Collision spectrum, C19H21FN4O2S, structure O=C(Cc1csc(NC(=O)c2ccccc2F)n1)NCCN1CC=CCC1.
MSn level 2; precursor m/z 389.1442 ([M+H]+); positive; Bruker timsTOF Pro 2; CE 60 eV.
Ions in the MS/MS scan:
123.025 (100); 95.030 (14); 110.097 (2); 74.016 (2)
CCS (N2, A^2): 195.8
